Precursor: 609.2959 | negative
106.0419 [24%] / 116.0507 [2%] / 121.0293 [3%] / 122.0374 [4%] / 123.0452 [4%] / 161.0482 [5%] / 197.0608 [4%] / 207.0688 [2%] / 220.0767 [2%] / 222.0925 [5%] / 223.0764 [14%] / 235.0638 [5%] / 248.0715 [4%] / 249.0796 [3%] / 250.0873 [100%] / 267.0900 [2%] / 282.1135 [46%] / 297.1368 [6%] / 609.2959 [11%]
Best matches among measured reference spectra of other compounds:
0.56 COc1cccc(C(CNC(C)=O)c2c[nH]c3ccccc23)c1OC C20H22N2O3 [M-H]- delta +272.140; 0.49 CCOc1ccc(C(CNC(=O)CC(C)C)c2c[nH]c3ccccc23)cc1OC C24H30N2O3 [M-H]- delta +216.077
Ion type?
[M-H]-
exact_mass_neutral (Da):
610.3043
Formula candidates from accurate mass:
C28H47ClF3N4O3P (+0.9 ppm), C37H42N2O6 (-1.8 ppm), C25H54Cl2FN4O3PS (+2.7 ppm), C25H39F5N8O4 (+2.8 ppm), C38H38N6O2 (-4.0 ppm); 250 CHNOPSFCl formulas within 5 ppm
What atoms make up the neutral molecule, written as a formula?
C37H42N2O6
Top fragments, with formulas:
297.1368 C18H19NO3-, 282.1135 C17H16NO3-, 250.0873 C16H12NO2-, 223.0764 C15H11O2-, 222.0925 C15H12NO-, 197.0608 C13H9O2-, 161.0482 C9H7NO2-, 106.0419 C7H6O-
Report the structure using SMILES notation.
COc1cc2c(cc1OC)C(Cc1ccc(O)c(Oc3cc4c(cc3OC)CCN(C)C4Cc3ccc(O)cc3)c1)N(C)CC2
Known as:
Liensinine
MS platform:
Orbitrap ID-X, MSn scans merged into one pseudo-MS2
Energy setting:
stepped or merged NCE 20/40/45/60
